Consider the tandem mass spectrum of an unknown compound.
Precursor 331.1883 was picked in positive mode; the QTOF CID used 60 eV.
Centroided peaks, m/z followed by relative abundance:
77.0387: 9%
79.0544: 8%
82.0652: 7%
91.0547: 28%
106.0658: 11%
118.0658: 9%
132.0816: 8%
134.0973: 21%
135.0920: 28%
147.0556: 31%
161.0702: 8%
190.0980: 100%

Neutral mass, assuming [M+H]+: 331.1883 - 1.0073 = 330.1810 Da.
Of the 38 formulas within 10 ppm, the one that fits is C16H22N6O2 (+1.8 ppm, RDBE 9).
Candidate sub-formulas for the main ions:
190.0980 C10H12N3O+, loss of C6H11N3O
161.0702 C9H9N2O+, loss of C7H14N4O
147.0556 C8H7N2O+, loss of C8H16N4O
135.0920 C8H11N2+, loss of C8H12N4O2
118.0658 C8H8N+, loss of C8H15N5O2
106.0658 C7H8N+, loss of C9H15N5O2
82.0652 C5H8N+, loss of C11H15N5O2
79.0544 C6H7+, loss of C10H16N6O2
77.0387 C6H5+, loss of C10H18N6O2
Substructure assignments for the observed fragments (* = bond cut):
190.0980 *CN1CCCC(c2cc(C(*)=O)[nH]n2)C1
82.0652 *C1CCCN(*)C1
So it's NC(=O)c1cc(C2CCCN(Cc3nnc(C4CCC4)o3)C2)n[nH]1, which fits C16H22N6O2.
